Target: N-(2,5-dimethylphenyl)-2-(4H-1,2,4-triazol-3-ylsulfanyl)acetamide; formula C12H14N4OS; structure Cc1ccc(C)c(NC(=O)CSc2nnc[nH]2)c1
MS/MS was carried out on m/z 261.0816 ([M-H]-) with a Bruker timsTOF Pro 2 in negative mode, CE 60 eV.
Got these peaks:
# STRONG [>30%]
70.9838 98.9901 99.9977
# MEDIUM [5-30%]
68.0252 111.9975 145.0763
CCS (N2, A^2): 160.0
